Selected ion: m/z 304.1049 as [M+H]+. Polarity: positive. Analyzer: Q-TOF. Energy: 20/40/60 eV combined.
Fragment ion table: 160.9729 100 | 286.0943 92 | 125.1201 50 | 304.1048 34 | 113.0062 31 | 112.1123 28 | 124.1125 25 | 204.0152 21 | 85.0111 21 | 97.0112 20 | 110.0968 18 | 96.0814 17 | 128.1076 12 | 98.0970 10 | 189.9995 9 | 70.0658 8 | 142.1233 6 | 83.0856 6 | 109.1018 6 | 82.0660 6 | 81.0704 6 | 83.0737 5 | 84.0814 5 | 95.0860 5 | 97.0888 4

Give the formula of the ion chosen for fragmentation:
C13H22NO3S2+
What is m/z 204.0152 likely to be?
C7H10NO2S2+
Formula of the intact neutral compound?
C13H21NO3S2
Putative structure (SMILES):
Cc1ccsc1S(=O)(=O)N1CCCC(CCO)CC1
Which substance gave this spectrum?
2-{1-[(3-methylthiophen-2-yl)sulfonyl]azepan-4-yl}ethan-1-ol
